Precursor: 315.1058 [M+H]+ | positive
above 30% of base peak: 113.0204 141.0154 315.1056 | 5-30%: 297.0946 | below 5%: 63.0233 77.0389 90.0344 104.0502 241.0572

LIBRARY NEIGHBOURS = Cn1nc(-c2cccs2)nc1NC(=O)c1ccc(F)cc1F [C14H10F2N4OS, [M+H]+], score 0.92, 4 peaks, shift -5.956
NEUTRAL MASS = 314.0979
FORMULA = C16H12F2N4O
FRAGMENTS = 297.0946 C16H11F2N4+, 141.0154 C7H3F2O+, 113.0204 C6H3F2+
NEUTRAL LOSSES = H2O (water) to 297.0946
SMILES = Cn1cnnc1-c1ccccc1NC(=O)c1cc(F)ccc1F
INSTRUMENT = Bruker timsTOF Pro 2
COLLISION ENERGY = 20/40/60 eV combined
CCS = 167.8
